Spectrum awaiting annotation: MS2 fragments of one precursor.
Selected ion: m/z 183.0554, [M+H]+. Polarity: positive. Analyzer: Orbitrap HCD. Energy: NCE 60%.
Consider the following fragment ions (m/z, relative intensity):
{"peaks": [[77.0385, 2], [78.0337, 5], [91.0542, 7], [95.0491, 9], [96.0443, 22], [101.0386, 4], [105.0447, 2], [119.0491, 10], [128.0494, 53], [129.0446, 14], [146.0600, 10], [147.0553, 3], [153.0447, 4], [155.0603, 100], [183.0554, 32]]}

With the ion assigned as [M+H]+, the free molecule has mass 183.0554 - 1.0073 = 182.0481.
One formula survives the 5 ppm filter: C11H6N2O, +0.6 ppm off, RDBE 10.
Working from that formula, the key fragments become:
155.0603 C10H7N2+, loss of carbon monoxide (CO)
153.0447 C10H5N2+, loss of formaldehyde (CH2O)
78.0337 C5H4N+, loss of C6H3NO
Parts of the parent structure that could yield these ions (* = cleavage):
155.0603 *c1ncccc1-c1cccnc1*
153.0447 *c1ncccc1-c1cccnc1*
Identity: 1,8-Diazafluoren-9-one, C11H6N2O, structure O=C1c2ncccc2-c2cccnc21.
